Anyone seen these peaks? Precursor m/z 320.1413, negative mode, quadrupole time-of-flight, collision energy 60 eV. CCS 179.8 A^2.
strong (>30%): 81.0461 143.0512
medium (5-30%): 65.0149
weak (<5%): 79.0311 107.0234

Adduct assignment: [M-H]-
Neutral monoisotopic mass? 321.1477
Calculated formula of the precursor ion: C19H18N3O2-
List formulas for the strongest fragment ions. 143.0512 C10H7O-; 81.0461 C4H5N2-; 65.0149 C3HN2-
Write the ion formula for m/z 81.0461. C4H5N2-
Which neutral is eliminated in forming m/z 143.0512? C9H11N3O
Chemical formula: C19H19N3O2
Determine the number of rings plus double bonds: 12
Which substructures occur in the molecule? amide, benzene ring, pyrazole
SMILES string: O=C(Cc1ccn[nH]1)NC1CCCOc2c1ccc1ccccc21
